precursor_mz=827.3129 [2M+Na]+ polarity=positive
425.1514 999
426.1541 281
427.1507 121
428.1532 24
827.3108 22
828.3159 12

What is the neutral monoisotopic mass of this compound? 402.1613. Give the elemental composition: C21H26N2O4S. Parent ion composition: C42H52N4NaO8S2+. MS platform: Bruker timsTOF Pro 2. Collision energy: 20/40/60 eV combined. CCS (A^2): 286.9.
